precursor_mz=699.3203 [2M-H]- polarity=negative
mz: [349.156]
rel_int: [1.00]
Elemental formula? C21H22N2O3. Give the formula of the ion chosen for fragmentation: C42H43N4O6-. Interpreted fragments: 349.156 C21H21N2O3-. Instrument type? Bruker timsTOF Pro 2. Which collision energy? 20 eV. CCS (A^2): 266.1.
